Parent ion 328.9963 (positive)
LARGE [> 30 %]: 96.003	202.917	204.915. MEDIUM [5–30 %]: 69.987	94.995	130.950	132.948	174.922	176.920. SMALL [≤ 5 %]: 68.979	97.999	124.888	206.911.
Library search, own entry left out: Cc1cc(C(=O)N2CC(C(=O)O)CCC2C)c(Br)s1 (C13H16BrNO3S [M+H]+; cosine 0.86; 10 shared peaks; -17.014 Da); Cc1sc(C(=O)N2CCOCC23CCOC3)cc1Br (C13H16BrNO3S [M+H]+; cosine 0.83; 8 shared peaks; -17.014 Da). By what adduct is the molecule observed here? [M+H]+. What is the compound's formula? C12H13BrN2O2S. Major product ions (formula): 202.917 C6H4BrOS+, 174.922 C5H4BrS+, 96.003 C5H4S+, 94.995 C5H3S+. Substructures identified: amide; thiophene; aryl bromide. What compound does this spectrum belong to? 4-bromo-N,5-dimethyl-N-[(5-methyl-1,2-oxazol-3-yl)methyl]thiophene-2-carboxamide. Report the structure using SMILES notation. Cc1cc(CN(C)C(=O)c2cc(Br)c(C)s2)no1. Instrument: Bruker timsTOF Pro 2. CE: 60 eV. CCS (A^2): 163.2.
